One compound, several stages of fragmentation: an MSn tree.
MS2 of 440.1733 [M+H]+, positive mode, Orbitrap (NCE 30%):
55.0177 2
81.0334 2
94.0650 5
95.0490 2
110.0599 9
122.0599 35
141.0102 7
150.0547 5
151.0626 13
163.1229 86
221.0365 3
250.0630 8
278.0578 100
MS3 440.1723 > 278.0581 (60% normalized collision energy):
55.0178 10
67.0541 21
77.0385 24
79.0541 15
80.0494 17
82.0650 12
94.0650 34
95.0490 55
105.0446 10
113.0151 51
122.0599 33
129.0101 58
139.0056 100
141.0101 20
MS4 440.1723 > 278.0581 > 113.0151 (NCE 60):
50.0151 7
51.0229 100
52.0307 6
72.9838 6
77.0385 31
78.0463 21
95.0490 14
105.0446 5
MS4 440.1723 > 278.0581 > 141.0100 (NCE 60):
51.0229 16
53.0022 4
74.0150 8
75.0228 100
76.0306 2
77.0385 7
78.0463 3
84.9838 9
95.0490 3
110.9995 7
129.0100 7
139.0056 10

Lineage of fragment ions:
C24H27ClN3O3+ -(C10H14N2)-> C14H13ClNO3+ -(C8H7NO3)-> C6H6Cl+
C24H27ClN3O3+ -(C10H14N2)-> C14H13ClNO3+ -(C7H7NO2)-> C7H6ClO+
Formula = C24H26ClN3O3
Smiles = c1cccc(N2CCN(C(CNC(=O)COc3ccc(Cl)cc3)c3ccco3)CC2)c1
